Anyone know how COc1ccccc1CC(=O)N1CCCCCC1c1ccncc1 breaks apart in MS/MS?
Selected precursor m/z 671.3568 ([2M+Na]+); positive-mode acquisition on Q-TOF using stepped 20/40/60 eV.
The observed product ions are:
# INTENSE (over 30%)
347.1737
# MODERATE (5 to 30%)
131.0628; 159.0820
# FAINT (up to 5%)
131.0588; 156.0334
